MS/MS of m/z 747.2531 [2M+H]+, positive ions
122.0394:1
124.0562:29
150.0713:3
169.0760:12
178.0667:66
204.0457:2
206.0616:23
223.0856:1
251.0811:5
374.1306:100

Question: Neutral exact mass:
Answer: 373.1227
Question: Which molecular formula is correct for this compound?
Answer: C22H16FN3O2
Question: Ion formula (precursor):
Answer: C44H33F2N6O4+
Question: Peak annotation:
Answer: 178.0667 C10H9FNO+; 169.0760 C11H9N2+; 124.0562 C7H7FN+
Question: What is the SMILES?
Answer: O=C1CC(c2nc(-c3ccc4ccccc4c3)no2)CN1c1ccccc1F
Question: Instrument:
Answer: Bruker timsTOF Pro 2
Question: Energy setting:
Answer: 20/40/60 eV combined
Question: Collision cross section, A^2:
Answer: 260.7
